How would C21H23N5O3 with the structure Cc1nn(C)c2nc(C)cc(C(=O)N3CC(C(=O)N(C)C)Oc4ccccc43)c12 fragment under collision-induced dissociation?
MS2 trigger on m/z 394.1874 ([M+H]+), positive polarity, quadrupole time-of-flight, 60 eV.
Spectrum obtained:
peaks = [(160.0876,100,"C9H10N3+"),(161.0950,52),(146.0719,38,"C8H8N3+"),(118.0657,25,"C8H8N+"),(92.0501,15,"C6H6N+"),(119.0616,15),(133.0768,13),(120.0579,10),(134.0725,6),(145.0642,6),(117.0545,5),(131.0613,4,"C8H7N2+")]
